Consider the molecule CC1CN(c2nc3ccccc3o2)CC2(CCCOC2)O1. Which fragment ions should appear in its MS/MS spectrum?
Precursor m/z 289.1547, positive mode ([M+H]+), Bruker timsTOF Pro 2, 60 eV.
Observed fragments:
77.040[14] C6H5+
79.043[5] C5H5N+
79.056[5] C6H7+
91.043[7] C6H5N+
92.051[6] C6H6N+
93.034[16] C6H5O+
97.066[6] C6H9O+
105.045[8] C6H5N2+
119.038[8] C7H5NO+
120.045[15] C7H6NO+
133.041[5] C7H5N2O+
133.053[34]
134.049[100] C7H6N2O+
135.056[63] C7H7N2O+
147.056[50] C8H7N2O+
148.076[6]
159.056[12] C9H7N2O+
160.064[8] C9H8N2O+
173.072[4] C10H9N2O+
175.087[43] C10H11N2O+
